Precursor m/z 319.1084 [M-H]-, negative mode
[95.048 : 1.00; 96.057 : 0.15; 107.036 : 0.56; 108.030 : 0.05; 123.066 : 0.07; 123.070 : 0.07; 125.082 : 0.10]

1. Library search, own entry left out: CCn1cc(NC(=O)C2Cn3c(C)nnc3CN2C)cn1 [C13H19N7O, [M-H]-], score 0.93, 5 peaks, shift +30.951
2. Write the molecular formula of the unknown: C14H17ClN6O
3. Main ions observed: 125.082 C5H9N4-; 107.036 C4H3N4-; 96.057 C4H6N3-
4. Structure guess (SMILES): Cc1nnc2n1CC(C(=O)NCc1ccc(Cl)cn1)N(C)C2
5. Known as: N-[(5-chloropyridin-2-yl)methyl]-3,7-dimethyl-5H,6H,7H,8H-[1,2,4]triazolo[4,3-a]pyrazine-6-carboxamide
6. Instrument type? Bruker timsTOF Pro 2
7. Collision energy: 60 eV
8. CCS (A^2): 175.5
